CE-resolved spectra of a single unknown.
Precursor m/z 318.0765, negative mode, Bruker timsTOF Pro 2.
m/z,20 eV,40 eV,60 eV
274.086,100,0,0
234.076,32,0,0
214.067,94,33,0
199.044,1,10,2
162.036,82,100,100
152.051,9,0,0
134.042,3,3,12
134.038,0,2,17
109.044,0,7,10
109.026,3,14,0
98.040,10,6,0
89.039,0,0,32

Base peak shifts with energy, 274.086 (C13H12F4NO-) first, then 162.036 (C9H5FNO-) at the top of the ramp.
ADDUCT	[M-H]-
FRAGMENTS	274.086 C13H12F4NO-, 214.067 C13H9FNO-, 199.044 C12H6FNO-, 162.036 C9H5FNO-, 134.042 C5H6F2NO-, 109.044 C7H6F-, 109.026 C4H4F3-, 89.039 C7H5-
FORMULA	C14H13F4NO3
SMILES	Cc1c(F)cccc1C(=O)N1CCC(C(=O)O)(C(F)(F)F)C1
